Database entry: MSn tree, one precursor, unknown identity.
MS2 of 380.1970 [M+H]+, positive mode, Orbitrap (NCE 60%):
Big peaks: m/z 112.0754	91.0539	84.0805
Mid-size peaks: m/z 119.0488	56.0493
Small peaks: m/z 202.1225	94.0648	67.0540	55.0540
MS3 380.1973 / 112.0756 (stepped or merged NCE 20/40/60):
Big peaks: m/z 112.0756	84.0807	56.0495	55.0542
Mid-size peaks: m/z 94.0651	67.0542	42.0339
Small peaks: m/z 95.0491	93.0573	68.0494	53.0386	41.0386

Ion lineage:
C22H26N3O3+, minus C16H16N2O2 gives C6H10NO+
Question: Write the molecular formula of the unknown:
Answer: C22H25N3O3
Question: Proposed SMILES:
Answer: O=C(NCc1ccccc1)C1CCN(C(=O)NC2COc3ccccc32)CC1
Question: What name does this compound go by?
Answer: N4-benzyl-N1-(2,3-dihydro-1-benzofuran-3-yl)piperidine-1,4-dicarboxamide
